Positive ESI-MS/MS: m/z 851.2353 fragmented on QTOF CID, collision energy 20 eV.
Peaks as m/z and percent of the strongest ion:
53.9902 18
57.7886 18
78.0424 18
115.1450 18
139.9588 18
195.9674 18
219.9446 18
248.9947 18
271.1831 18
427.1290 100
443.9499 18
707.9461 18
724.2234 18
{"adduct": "[2M+H]+", "neutral_mass": "425.1133", "formula": "C18H18F3N5O2S", "rdbe": "11", "smiles": "N#Cc1ccc(S(=O)(=O)N2CCCC(c3nnc4n3CCC4)C2)cc1C(F)(F)F"}
